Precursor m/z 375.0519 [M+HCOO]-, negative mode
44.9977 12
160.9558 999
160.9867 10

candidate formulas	C14H16Cl2N2O3 (-0.3 ppm), C13H8ClFN8 (-2.3 ppm), C9H14F3N4O2PS (+3.0 ppm), C11H20FO4PS2 (+3.7 ppm), C12H14N2O7S (+4.6 ppm); 52 CHNOPSFCl formulas within 5 ppm
formula	C14H16Cl2N2O3
smiles	O=C1CCCC(C(=O)NCCOc2cccc(Cl)c2Cl)N1
instrument	Orbitrap ID-X
collision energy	NCE 20
